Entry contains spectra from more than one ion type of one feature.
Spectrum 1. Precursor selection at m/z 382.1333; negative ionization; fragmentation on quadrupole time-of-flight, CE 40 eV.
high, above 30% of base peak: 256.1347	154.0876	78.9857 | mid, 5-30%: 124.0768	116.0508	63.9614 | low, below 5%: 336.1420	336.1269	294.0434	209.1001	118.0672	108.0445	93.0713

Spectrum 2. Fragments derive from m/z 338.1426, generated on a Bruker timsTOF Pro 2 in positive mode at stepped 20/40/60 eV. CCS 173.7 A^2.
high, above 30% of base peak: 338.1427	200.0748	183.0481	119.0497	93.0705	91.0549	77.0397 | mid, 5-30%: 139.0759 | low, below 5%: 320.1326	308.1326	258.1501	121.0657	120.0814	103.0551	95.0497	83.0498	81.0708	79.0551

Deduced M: 337.1351 from 382.1333 as [M+HCOO]-; 337.1353 from 338.1426 as [M+H]+.
1. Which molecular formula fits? C17H23NO4S
2. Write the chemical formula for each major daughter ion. from the [M+H]+ precursor, 200.0748 C9H14NO2S+, 119.0497 C8H7O+, 93.0705 C7H9+, 91.0549 C7H7+, 77.0397 C6H5+
3. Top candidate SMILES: CS(=O)(=O)Cc1ccccc1CNC(=O)C1CC12CCOCC2
